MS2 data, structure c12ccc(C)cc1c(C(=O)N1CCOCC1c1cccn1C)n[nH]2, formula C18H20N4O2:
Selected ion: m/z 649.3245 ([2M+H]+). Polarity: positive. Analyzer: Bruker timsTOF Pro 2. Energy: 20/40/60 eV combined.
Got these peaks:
202.098|100
325.166|22
124.076|9
159.056|8
158.071|3
166.086|3
Collision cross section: 243.4
